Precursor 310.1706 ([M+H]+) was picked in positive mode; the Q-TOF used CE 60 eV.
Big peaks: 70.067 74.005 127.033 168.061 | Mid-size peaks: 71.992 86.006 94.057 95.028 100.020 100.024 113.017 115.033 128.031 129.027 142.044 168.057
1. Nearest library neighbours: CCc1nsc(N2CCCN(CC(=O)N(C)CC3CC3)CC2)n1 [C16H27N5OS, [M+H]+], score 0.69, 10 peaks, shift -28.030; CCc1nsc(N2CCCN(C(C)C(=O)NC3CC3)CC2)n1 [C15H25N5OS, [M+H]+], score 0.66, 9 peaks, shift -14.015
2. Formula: C14H23N5OS
3. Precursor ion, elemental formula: C14H24N5OS+
4. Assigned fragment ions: 168.061 C7H10N3S+; 127.033 C5H7N2S+; 70.067 C4H8N+
5. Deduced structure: Cc1nsc(N2CCCN(CC(=O)NCC3CC3)CC2)n1
